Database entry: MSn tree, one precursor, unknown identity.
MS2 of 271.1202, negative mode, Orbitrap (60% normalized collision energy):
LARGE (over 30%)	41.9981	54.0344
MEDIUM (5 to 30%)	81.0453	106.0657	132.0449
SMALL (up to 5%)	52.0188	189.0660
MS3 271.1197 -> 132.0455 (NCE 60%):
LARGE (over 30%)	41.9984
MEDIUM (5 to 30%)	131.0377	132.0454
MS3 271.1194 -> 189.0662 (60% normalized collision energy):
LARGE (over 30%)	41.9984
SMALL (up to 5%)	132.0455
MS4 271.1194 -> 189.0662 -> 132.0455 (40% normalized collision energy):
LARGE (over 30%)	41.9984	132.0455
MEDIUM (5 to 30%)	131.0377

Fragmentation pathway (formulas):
C14H15N4O2- -(C6H9N3O)-> C8H6NO-
C14H15N4O2- -(C4H6N2)-> C10H9N2O2- -(C2H3NO)-> C8H6NO-
Adduct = [M-H]-
Formula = C14H16N4O2
Smiles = CNC(=O)c1ccc(C)c(NC(=O)c2ccnn2C)c1
